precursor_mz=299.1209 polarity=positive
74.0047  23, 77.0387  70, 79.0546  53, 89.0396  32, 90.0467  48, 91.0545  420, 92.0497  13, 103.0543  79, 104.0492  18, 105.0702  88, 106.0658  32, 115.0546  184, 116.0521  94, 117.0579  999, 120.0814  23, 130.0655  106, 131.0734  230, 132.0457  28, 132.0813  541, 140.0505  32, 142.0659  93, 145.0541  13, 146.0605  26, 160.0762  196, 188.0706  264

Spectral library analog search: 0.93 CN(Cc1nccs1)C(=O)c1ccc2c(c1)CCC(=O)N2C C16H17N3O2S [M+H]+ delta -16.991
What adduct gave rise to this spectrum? [M+H]+
Neutral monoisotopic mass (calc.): 298.1129
Identify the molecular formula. C14H16F2N2O3
SMILES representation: CN1C(=O)CCc2cc(C(=O)NCC(O)C(F)F)ccc21
MS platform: Bruker timsTOF Pro 2
Which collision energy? 60 eV
CCS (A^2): 169.7
